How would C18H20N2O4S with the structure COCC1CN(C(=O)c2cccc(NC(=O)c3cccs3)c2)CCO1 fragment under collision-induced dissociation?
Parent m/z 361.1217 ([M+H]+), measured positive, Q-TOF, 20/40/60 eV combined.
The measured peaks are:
<mass_to_charge>94.029 110.990 112.986 130.065 147.027 169.053 170.059 174.037 184.022 201.025 202.032 230.028 232.025 329.096 361.123</mass_to_charge>
<h>2 59 3 2 3 10 6 4 10 5 7 100 6 3 22</h>
<assignment>"C5H4NO+" "C5H3OS+" "" "C9H8N+" "" "" "C11H8NO+" "C10H8NS+" "C11H6NS+" "C11H7NOS+" "C11H8NOS+" "C12H8NO2S+" "" "C17H17N2O3S+" "C18H21N2O4S+"</assignment>
